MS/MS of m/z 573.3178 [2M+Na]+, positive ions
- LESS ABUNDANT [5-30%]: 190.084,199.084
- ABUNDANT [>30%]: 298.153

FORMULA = C15H21N3O2
PRECURSOR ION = C30H42N6NaO4+
SMILES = CC(CC(=O)N(C)c1ccccn1)N1CCCCC1=O
INSTRUMENT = Bruker timsTOF Pro 2
COLLISION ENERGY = 40 eV
CCS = 241.5
